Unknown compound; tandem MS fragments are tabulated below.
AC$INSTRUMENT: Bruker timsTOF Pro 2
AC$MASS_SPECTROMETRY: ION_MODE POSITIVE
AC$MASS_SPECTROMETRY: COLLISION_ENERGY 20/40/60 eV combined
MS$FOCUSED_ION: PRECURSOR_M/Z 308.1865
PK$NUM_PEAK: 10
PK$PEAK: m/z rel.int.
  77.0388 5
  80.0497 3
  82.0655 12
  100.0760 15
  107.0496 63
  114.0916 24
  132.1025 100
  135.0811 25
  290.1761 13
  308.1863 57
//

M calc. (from [M+H]+): 308.1865 - 1.0073 = 307.1792 Da
Mass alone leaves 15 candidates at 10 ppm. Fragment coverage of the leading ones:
C10H25N7O2S +0.6 ppm, 64%
C17H25NO4 +2.8 ppm, 100%
C11H26N5O3P +6.2 ppm, 59%
C10H22FN7O3 +7.8 ppm, 59%
Consensus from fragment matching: C17H25NO4 (+2.8 ppm error, RDBE 6).
Subformula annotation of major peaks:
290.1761 C17H24NO3+, loss of water (H2O)
135.0811 C9H11O+, loss of C8H15NO3
132.1025 C6H14NO2+, loss of C11H12O2
114.0916 C6H12NO+, loss of C11H14O3
107.0496 C7H7O+, loss of C10H19NO3; hydroxybenzyl
100.0760 C5H10NO+, loss of C12H16O3
82.0655 C5H8N+, loss of C12H18O4
Which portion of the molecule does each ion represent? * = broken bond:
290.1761 *CC1CC(OC)CN1C(=O)CCc1ccc(OCC)cc1
135.0811 *Cc1ccc(OCC)cc1
132.1025 *N1CC(OC)CC1CO
114.0916 *CC1CC(OC)CN1*
Identified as 3-(4-ethoxyphenyl)-1-[(2S,4S)-2-(hydroxymethyl)-4-methoxypyrrolidin-1-yl]propan-1-one (C17H25NO4); SMILES: CCOc1ccc(CCC(=O)N2CC(OC)CC2CO)cc1
